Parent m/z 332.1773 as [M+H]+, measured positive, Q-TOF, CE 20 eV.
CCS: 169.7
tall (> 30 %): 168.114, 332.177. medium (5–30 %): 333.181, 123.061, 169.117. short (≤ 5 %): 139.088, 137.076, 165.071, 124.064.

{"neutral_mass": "331.1696", "formula": "C18H22FN3O2", "smiles": "Cc1noc(C2CCCN(C(=O)CC(C)c3cccc(F)c3)C2)n1"}
